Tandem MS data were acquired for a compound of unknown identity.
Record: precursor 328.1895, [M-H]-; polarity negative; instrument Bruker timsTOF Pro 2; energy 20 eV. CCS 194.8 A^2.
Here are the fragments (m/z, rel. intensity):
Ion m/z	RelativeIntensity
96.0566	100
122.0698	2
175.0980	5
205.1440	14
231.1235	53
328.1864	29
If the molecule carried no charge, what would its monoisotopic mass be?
329.1964
Precursor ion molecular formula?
C16H22N7O-
What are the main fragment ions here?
231.1235 C12H15N4O-; 205.1440 C11H17N4-; 96.0566 C4H6N3-
Annotate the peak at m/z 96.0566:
C4H6N3-
Neutral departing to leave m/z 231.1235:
C4H7N3
Formula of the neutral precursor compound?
C16H23N7O
double_bond_equivalents:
9
Annotated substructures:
urea, piperidine, pyrazole, pyrimidine
2D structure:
CCc1cc(N2CCC(NC(=O)Nc3cnn(C)c3)CC2)ncn1
